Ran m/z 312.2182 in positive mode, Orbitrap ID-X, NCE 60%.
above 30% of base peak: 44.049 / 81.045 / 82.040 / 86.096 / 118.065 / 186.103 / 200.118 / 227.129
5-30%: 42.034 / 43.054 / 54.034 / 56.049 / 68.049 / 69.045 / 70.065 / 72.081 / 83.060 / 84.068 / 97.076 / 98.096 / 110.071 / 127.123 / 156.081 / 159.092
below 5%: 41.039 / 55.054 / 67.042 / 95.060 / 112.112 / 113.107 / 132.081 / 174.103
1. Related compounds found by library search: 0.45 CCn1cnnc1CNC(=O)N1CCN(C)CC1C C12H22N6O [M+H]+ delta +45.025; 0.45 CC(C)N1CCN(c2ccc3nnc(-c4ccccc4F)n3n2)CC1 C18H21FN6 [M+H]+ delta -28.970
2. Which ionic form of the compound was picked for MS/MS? [M+H]+
3. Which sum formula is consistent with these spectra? C18H25N5
4. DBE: 9
5. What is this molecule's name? 6-methyl-3-(3-methylphenyl)-5-(4-propylpiperazin-1-yl)-1,2,4-triazine
6. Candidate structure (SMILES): CCCN1CCN(c2nc(-c3cccc(C)c3)nnc2C)CC1
